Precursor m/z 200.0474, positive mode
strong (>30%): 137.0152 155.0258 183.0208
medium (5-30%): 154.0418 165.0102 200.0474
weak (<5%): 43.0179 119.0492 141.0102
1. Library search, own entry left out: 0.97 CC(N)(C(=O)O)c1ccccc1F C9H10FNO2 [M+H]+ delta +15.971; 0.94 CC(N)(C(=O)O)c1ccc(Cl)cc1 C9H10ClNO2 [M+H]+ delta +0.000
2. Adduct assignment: [M+H]+
3. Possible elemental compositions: C9H10ClNO2 (+0.6 ppm), C8H10NO3P (+1.5 ppm), C4H11Cl2N5 (+4.9 ppm); 5 CHNOPSFCl formulas within 5 ppm
4. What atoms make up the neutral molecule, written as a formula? C9H10ClNO2
5. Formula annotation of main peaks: 183.0208 C9H8ClO2+; 155.0258 C8H8ClO+; 137.0152 C8H6Cl+
6. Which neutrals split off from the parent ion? H3N (ammonia) to 183.0208
7. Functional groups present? carboxylic acid, primary amine, benzene ring, aryl chloride
8. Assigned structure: CC(N)(C(=O)O)c1ccccc1Cl
9. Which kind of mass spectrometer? Orbitrap ID-X
10. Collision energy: NCE 20
